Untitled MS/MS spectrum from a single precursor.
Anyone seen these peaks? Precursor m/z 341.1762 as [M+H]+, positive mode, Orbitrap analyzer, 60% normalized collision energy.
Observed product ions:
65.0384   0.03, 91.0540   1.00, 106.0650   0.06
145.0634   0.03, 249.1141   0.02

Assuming [M+H]+, subtracting the adduct gives 341.1762 - 1.0073 = 340.1689 Da for the neutral.
Considering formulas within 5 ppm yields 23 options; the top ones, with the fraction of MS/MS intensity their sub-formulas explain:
C22H20N4 +0.4 ppm, 100%
C14H21F5N4 +0.8 ppm, 100%
C12H18F2N10 +1.5 ppm, 100%
C9H19F3N10O -1.8 ppm, 100%
C19H21FN4O -3.0 ppm, 100%
Result: C22H20N4 (+0.4 ppm, RDBE 15). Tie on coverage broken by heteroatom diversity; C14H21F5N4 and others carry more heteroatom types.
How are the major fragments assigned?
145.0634 C8H7N3+, loss of C14H14N
106.0650 C7H8N+, loss of C15H13N3
91.0540 C7H7+, loss of C15H14N4; benzyl/tropylium
Output: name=DBeQ; formula=C22H20N4; smiles=C(Nc1nc(NCc2ccccc2)nc2ccccc12)c1ccccc1
Chemical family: Organoheterocyclic compounds > Diazanaphthalenes > Benzodiazines
